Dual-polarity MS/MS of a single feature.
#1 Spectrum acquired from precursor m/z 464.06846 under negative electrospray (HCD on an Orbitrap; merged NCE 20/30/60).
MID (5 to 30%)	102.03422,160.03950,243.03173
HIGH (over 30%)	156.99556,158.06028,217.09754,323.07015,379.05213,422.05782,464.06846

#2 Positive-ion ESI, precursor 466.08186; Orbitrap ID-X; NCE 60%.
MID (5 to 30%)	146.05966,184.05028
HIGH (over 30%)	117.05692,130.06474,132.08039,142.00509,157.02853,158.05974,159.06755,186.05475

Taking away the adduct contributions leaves 465.0757 from 464.06846 as [M-H]-; 465.0746 from 466.08186 as [M+H]+.
1. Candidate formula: C20H20ClN3O6S
2. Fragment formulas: from the [M-H]- precursor, 422.05782 C18H17ClN3O5S-, 379.05213 C17H16ClN2O4S-, 217.09754 C12H13N2O2-, 102.03422 C7H4N-
3. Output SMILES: COc1ccc(Cl)cc1NS(=O)(=O)c1cc(-c2c(C)noc2NC(C)=O)ccc1OC
4. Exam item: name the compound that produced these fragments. N-(4-{3-[(5-CHLORO-2-METHOXYPHENYL)SULFAMOYL]-4-METHOXYPHENYL}-3-METHYL-1,2-OXAZOL-5-YL)ACETAMIDE
